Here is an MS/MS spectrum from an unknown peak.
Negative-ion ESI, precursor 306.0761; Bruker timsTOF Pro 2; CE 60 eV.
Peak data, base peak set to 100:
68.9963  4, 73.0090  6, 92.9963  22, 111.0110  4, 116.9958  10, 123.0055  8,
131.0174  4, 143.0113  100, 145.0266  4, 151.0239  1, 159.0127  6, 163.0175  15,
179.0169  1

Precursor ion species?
[M-H]-
What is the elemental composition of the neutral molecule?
C13H13F4NO3
Structure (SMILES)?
CC(C)C(NC(=O)c1cccc(C(F)(F)F)c1F)C(=O)O
